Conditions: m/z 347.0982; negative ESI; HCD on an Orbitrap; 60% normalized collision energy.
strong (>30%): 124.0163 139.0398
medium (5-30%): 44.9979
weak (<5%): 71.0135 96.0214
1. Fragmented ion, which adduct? [M+HCOO]-
2. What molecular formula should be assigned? C13H18O8
3. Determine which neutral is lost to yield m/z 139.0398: C7H12O7
4. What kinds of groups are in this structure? phenol; alcohol; methoxy; glycoside; benzene ring
5. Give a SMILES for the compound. COc1cc(O)cc(OC2OC(CO)C(O)C(O)C2O)c1
6. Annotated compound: 3-methoxy-5-hydroxyphenol-1-O-beta-d-glucopyranoside
